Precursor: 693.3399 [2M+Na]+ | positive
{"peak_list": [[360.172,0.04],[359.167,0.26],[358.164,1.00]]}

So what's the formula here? C19H21N5O. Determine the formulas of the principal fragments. 358.164 C19H21N5NaO+. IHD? 12. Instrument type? Bruker timsTOF Pro 2. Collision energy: 40 eV. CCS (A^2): 285.5.
